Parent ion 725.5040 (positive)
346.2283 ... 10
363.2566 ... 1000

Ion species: [2M+H]+
If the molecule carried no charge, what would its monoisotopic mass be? 362.2482
Based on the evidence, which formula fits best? C20H31FN4O
Total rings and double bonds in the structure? 7
MS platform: Bruker timsTOF Pro 2
Energy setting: 20 eV
CCS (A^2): 286.6
